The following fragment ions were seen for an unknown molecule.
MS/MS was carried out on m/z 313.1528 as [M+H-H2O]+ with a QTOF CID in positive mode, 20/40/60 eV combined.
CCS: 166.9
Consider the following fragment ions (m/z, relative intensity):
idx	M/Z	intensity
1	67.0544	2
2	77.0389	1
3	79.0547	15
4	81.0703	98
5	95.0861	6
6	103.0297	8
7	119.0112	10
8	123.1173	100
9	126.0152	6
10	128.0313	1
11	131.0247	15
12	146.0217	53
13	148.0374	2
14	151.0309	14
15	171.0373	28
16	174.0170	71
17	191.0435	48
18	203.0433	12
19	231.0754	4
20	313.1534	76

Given [M+H-H2O]+, one obtains M = 313.1528 + 17.0033 = 330.1561 Da.
We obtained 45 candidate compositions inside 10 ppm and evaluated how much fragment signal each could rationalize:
C11H27FN4O2S2 +0.4 ppm, 72%
C11H27N2O7P +1.5 ppm, 80%
C16H21F3N2O2 +1.7 ppm, 98%
C14H18N8O2 +2.5 ppm, 73%
Note: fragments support C16H21F3N2O2 best. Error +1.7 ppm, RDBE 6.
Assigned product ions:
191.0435 C7H6F3N2O+, loss of C9H14
174.0170 C7H3F3NO+, loss of C9H17N
171.0373 C7H5F2N2O+, loss of C9H15F
146.0217 C6H3F3N+, loss of C10H17NO
123.1173 C9H15+, loss of C7H5F3N2O
81.0703 C6H9+, loss of C10H11F3N2O
79.0547 C6H7+, loss of C10H13F3N2O
Possible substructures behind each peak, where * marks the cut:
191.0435 *NC(=O)c1ccncc1C(F)(F)F
174.0170 *C(=O)c1ccncc1C(F)(F)F
146.0217 *c1ccncc1C(F)(F)F
123.1173 *CC(*)(C)C1CCCCC1
Verdict: CC(O)(CNC(=O)c1ccncc1C(F)(F)F)C1CCCCC1 (formula C16H21F3N2O2).
